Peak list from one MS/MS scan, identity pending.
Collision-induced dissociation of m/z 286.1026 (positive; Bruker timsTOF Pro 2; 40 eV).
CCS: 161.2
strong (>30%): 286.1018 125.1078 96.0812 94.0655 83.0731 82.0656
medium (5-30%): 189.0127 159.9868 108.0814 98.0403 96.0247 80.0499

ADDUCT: [M+H]+
FORMULA: C12H16FN3O2S
SMILES: c1ncc(F)cc1S(=O)(=O)N1CCC2CNCC2C1
NAME: 3-fluoro-5-{octahydro-1H-pyrrolo[3,4-c]pyridine-5-sulfonyl}pyridine
